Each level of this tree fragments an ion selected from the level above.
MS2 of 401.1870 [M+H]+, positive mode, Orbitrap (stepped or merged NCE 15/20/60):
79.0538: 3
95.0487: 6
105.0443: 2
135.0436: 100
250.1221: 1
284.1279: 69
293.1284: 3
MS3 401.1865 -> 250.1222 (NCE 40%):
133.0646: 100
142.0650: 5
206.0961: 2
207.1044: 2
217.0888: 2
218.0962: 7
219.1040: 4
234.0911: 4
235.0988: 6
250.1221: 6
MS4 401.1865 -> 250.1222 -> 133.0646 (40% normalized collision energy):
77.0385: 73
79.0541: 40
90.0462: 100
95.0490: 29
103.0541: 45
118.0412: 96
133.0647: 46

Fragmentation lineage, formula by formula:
C25H25N2O3+ -(C8H9NO2)-> C17H16NO+ -(C8H7N)-> C9H9O+
{"formula": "C25H24N2O3", "smiles": "COc1ccc(C(CNC(=O)c2ccccc2OC)c2c[nH]c3ccccc23)cc1"}
